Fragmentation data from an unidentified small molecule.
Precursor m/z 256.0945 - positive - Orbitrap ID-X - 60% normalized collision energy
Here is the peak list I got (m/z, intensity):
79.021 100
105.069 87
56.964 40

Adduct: [M+Na]+
Fragments: 105.069 C8H9+
Formula: C13H15NO3
Smiles: Cc1ccc(CN2CC(C(=O)O)CC2=O)cc1
